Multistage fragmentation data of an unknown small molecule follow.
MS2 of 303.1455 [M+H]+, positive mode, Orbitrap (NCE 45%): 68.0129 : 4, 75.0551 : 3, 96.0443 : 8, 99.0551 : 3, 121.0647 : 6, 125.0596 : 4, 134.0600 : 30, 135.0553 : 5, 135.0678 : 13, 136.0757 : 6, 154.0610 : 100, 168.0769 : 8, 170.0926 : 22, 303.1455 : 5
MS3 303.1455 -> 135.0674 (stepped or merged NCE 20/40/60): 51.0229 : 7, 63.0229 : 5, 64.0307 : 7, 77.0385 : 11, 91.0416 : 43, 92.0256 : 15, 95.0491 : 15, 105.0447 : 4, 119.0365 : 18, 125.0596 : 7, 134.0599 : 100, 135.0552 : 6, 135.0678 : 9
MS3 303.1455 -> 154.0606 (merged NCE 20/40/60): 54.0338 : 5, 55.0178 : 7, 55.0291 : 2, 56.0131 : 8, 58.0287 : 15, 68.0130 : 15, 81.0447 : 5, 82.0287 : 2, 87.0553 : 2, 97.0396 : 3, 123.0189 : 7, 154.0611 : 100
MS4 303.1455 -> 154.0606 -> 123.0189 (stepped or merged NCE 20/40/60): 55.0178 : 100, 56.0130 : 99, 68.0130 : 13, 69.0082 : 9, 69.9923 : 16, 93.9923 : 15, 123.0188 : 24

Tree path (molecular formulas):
C15H19N4O3+ -(C9H12O3)-> C6H7N4+
C15H19N4O3+ -(C9H11NO)-> C6H8N3O2+ -(CH5N)-> C5H3N2O2+
Formula	C15H18N4O3
Smiles	c1(C=NN(CC)c2cc(=O)n(C)c(=O)[nH]2)ccc(OC)cc1
Name	4-methoxybenzaldehyde ethyl(1-methyl-2,6-dioxo-1,2,3,6-tetrahydropyrimidin-4-yl)hydrazone
